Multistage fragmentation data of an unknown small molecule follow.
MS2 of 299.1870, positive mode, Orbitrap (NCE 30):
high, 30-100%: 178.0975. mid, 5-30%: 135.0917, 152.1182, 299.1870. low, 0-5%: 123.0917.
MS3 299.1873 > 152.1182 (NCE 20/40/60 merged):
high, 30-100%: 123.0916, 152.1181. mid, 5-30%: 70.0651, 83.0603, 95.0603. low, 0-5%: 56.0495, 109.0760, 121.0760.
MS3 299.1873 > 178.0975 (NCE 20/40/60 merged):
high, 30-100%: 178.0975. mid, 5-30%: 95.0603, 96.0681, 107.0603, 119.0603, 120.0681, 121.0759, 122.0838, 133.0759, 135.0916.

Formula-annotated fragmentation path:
C17H23N4O+ -(C9H9NO)-> C8H14N3+
C17H23N4O+ -(C8H11N)-> C9H12N3O+
ADDUCT	[M+H]+
FORMULA	C17H22N4O
SMILES	Cn1ccnc1C1CCN(C(=O)NCCc2ccccc2)C1
